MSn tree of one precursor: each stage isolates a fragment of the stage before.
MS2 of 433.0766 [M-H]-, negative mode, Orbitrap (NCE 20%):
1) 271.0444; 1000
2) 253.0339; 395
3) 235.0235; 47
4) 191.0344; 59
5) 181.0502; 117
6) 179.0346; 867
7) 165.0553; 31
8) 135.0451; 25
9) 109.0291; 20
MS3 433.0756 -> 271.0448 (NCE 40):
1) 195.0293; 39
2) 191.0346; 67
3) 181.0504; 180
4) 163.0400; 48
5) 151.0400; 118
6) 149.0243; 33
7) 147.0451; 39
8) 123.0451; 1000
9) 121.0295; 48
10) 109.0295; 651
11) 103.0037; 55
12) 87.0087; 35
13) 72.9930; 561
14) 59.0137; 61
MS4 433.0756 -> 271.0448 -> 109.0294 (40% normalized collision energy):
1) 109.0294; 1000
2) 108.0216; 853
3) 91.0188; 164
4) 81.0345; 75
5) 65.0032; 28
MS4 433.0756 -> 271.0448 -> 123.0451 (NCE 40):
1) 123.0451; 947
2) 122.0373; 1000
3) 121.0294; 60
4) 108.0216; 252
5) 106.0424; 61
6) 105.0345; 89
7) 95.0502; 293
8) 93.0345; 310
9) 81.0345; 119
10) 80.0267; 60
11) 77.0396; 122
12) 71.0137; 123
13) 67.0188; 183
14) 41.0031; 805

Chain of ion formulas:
C20H17O11- -(C9H6O3)-> C11H11O8- -(C5H6O6)-> C6H5O2-
C20H17O11- -(C9H6O3)-> C11H11O8- -(C4H4O6)-> C7H7O2-
1. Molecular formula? C20H18O11
2. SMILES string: O=C(C=Cc1ccc(O)c(O)c1)OC(C(=O)O)C(O)(Cc1ccc(O)c(O)c1)C(=O)O
3. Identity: Fukinolic acid
4. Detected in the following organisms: Actaea racemosa, Petasites japonicus, Actaea simplex, Actaea japonica and 3 more
